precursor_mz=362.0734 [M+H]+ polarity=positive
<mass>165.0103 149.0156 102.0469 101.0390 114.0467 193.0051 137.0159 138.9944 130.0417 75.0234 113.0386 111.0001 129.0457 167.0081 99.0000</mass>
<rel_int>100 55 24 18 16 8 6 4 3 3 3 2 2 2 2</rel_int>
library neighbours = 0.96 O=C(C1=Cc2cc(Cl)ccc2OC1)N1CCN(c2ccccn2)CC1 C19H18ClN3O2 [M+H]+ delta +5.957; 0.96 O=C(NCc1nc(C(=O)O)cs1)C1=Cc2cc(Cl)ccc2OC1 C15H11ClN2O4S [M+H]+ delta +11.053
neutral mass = 361.0652
formula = C17H16ClN3O2S
fragments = 193.0051 C10H6ClO2+; 165.0103 C9H6ClO+; 149.0156 C9H6Cl+; 138.9944 C7H4ClO+; 137.0159 C8H6Cl+; 114.0467 C9H6+; 102.0469 C8H6+; 101.0390 C8H5+
rdbe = 11
name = 1-(6-chloro-2H-chromene-3-carbonyl)-4-(1,3-thiazol-2-yl)piperazine
smiles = O=C(C1=Cc2cc(Cl)ccc2OC1)N1CCN(c2nccs2)CC1
instrument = Bruker timsTOF Pro 2
collision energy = 60 eV
ccs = 188.9
